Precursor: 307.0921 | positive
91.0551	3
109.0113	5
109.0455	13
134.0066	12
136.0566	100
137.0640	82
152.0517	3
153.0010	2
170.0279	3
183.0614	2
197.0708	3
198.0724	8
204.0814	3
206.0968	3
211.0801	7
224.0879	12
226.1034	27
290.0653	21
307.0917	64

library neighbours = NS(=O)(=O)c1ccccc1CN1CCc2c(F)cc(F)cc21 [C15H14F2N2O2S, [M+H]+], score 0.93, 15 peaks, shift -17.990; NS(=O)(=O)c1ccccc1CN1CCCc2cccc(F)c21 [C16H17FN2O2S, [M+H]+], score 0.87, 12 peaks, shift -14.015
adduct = [M+H]+
neutral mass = 306.0838
formula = C15H15FN2O2S
fragments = 290.0653 C15H13FNO2S+; 226.1034 C15H13FN+; 136.0566 C8H7FN+
neutral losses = H3N (ammonia) to 290.0653
rdbe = 9
smiles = NS(=O)(=O)c1ccccc1CN1CCc2c(F)cccc21
instrument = Bruker timsTOF Pro 2
collision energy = stepped 20/40/60 eV
ccs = 161.4
